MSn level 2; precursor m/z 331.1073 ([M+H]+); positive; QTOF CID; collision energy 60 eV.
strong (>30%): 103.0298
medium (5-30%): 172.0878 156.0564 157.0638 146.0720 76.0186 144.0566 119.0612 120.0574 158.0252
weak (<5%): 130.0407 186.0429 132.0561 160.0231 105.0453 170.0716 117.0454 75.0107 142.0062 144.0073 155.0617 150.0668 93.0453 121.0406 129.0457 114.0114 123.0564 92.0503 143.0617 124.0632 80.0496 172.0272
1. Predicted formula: C15H15ClN6O
2. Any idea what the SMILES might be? c1c(C#N)ccnc1N1CCN(c2cnn(C)c(=O)c2Cl)CC1
